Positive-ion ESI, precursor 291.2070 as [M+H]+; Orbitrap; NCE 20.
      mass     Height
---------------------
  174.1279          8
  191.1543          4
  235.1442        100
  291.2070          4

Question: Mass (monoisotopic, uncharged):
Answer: 290.1994
Question: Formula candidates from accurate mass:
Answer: C17H26N2O2 (+1.0 ppm), C10H26N8S (-1.3 ppm), C12H27ClN6 (+4.0 ppm); 5 CHNOPSFCl formulas within 5 ppm
Question: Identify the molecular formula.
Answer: C17H26N2O2
Question: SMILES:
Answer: CN1CC(NC(=O)OC(C)(C)C)CC(c2ccccc2)C1
